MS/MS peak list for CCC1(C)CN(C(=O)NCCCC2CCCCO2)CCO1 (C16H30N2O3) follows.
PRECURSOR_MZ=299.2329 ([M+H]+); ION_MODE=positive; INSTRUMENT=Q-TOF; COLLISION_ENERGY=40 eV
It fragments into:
30-100%	130.123
5-30%	69.070; 70.029; 87.080; 127.112; 128.108; 152.107; 156.102
